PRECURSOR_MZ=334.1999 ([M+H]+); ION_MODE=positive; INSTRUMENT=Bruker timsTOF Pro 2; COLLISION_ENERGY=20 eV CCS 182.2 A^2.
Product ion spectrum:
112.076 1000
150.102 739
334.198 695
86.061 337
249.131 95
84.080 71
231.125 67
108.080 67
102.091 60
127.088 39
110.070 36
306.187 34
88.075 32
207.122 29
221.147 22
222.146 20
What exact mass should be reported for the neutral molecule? 333.1913
Annotated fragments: 150.102 C8H12N3+, 110.070 C5H8N3+, 88.075 C4H10NO+, 86.061 C4H8NO+, 84.080 C5H10N+
State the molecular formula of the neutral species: C15H23N7O2
Give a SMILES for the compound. CN(CCO)Cc1cn(C2CCCN(c3cnn(C)c3)C2=O)nn1
